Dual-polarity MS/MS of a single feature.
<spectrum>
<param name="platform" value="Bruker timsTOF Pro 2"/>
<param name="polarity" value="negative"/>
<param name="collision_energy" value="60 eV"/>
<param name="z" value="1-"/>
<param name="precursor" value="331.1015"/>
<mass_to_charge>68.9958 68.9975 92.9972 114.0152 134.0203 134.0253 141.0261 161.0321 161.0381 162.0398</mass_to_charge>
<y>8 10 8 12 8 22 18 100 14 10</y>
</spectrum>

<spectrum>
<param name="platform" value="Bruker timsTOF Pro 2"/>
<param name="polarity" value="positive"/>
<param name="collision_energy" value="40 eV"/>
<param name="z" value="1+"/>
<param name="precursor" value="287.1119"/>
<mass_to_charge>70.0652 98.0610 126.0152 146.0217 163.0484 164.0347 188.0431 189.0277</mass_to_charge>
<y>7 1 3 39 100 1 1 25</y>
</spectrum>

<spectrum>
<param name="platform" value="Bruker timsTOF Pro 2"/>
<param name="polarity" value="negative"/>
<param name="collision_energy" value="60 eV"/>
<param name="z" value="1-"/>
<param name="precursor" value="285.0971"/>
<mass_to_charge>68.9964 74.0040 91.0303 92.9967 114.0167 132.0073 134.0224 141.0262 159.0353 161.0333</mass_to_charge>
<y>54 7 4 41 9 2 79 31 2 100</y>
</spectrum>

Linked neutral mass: 286.1033 from 331.1015 as [M+HCOO]-, 286.1046 from 287.1119 as [M+H]+, 286.1044 from 285.0971 as [M-H]-
- Neutral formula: C12H13F3N4O
- List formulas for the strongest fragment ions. from the [M-H]- precursor, 161.0333 C6H4F3N2-; 141.0262 C6H3F2N2-; 91.0303 C5H3N2-; 74.0040 C5N-; 68.9964 CF3-
- Give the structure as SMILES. CC(C)(C#N)CNC(=O)Nc1cc(C(F)(F)F)ccn1
